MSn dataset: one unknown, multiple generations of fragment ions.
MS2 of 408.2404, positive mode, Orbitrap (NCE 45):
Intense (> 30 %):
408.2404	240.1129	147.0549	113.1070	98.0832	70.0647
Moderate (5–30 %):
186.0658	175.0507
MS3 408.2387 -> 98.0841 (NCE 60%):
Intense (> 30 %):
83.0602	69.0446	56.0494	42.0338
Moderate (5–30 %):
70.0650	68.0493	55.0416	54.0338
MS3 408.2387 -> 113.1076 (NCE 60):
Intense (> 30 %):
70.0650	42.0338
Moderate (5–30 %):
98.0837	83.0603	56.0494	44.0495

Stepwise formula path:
C23H30N5O2+ -(C18H20N3O2)-> C5H10N2+
C23H30N5O2+ -(C17H17N3O2)-> C6H13N2+
{"adduct": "[M+H]+", "formula": "C23H29N5O2", "smiles": "CN1CCN(CC#CCOC2CCN(C(=O)c3cnc4ccccc4n3)CC2)CC1"}
